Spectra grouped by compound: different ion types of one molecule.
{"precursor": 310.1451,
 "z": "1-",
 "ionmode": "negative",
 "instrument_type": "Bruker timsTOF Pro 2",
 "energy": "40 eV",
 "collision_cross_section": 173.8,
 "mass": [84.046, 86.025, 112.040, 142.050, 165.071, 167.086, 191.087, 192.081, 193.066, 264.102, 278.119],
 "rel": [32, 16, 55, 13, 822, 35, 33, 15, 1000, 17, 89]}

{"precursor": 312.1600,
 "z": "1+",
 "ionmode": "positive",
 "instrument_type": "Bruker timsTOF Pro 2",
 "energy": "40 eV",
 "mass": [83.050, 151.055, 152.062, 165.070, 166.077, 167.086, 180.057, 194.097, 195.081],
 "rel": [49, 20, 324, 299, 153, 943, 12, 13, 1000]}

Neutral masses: 311.1524 from 310.1451 as [M-H]-, 311.1527 from 312.1600 as [M+H]+.
Molecular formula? C19H21NO3
Dominant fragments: from the [M-H]- precursor, 278.119 C18H16NO2-, 193.066 C14H9O-, 167.086 C13H11-, 165.071 C13H9-, 112.040 C5H6NO2-
Tentative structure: C1CC(NC(=O)c2ccccc2-c2ccccc2C)C(O)CO1
